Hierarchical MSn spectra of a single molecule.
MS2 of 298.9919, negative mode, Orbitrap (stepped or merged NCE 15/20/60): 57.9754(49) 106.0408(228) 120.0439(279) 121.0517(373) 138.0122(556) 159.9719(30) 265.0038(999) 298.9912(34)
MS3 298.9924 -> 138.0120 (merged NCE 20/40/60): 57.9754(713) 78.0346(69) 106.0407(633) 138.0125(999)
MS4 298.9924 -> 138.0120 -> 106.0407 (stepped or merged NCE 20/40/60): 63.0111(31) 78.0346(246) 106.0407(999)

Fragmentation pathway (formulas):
C11H9Cl2N4S- -(C4H4ClN3S)-> C7H5ClN-
Ion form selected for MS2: [M-H]-
Which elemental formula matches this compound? C11H10Cl2N4S
Resolved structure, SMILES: Cc1cc2n(n1)SC(Nc1cc(Cl)ccc1Cl)N2
